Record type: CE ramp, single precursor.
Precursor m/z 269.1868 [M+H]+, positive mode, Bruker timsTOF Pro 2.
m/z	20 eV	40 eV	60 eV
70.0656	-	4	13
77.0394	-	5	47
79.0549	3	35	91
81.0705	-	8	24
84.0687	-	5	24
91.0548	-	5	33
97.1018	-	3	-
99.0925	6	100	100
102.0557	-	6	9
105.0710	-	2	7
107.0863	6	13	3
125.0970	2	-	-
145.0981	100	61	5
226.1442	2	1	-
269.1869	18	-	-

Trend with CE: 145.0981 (C6H13N2O2+) dominant early, 99.0925 (C5H11N2+) dominant late.
1. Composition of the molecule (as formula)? C14H24N2O3
2. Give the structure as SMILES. C1CN(CC(=O)O)CCN1C(=O)CCC1CCCC1
